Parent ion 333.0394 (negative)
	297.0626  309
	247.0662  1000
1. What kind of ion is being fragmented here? [M+Cl]-
2. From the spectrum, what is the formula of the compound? C12H12F2N4OS
3. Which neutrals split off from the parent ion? ClH (hydrogen chloride) to 297.0626
4. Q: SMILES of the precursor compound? O=C(NCCc1ncc[nH]1)c1cccnc1SC(F)F
5. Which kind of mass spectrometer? Bruker timsTOF Pro 2
6. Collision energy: 20 eV
7. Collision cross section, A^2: 232.0
